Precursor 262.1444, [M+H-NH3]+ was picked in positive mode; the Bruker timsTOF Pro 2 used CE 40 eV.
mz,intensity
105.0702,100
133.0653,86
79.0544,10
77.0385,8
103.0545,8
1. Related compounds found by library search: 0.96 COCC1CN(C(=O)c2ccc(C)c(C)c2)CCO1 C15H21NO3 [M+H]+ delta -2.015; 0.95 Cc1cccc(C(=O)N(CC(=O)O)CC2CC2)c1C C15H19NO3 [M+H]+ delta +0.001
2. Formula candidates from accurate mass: C15H22N2O3 (+2.3 ppm), C13H24F2N2S (+3.0 ppm), C13H27O4P (-3.7 ppm), C13H19FN6 (-6.7 ppm); 13 CHNOPSFCl formulas within 10 ppm
3. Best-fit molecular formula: C15H22N2O3
4. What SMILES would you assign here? COCCN(C(=O)c1cccc(C)c1C)C(C)C(N)=O
